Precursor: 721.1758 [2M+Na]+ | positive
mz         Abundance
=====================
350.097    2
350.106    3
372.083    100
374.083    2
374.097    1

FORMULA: C15H15F4NO4
INSTRUMENT: Bruker timsTOF Pro 2
COLLISION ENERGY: 20/40/60 eV combined
CCS: 249.4
